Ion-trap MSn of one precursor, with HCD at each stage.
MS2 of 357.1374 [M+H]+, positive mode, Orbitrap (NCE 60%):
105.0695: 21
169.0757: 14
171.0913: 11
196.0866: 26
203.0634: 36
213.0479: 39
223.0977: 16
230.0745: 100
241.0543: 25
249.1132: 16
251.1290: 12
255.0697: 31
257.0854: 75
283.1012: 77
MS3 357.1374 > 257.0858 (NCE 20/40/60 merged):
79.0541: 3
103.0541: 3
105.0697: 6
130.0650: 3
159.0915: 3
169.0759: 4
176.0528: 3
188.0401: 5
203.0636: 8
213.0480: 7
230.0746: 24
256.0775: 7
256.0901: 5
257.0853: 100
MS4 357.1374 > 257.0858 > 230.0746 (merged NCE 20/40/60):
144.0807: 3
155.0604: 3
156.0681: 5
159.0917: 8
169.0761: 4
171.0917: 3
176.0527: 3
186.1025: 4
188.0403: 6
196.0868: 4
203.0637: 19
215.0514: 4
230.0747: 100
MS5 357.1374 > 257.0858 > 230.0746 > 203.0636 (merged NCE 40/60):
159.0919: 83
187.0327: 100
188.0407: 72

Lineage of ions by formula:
C18H21N4O2S+ -(C5H8O2)-> C13H13N4S+ -(CHN)-> C12H12N3S+ -(CHN)-> C11H11N2S+
1. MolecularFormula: C18H20N4O2S
2. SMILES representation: CCOC(=O)C(C)Sc1ncnc2c1cnn2-c1ccc(C)cc1C
